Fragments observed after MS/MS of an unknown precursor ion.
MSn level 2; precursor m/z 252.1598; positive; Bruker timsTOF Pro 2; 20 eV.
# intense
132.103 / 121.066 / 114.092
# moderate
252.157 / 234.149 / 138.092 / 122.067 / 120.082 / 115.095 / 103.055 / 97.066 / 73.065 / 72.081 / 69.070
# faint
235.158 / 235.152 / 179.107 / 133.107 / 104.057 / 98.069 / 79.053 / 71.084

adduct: [M+H]+
neutral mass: 251.1521
fragments: 234.149 C14H20NO2+, 138.092 C8H12NO+, 132.103 C6H14NO2+, 121.066 C8H9O+, 120.082 C8H10N+, 114.092 C6H12NO+, 103.055 C8H7+, 97.066 C6H9O+
formula: C14H21NO3
smiles: c1cccc(C(CO)NC(=O)CC(O)C(C)C)c1
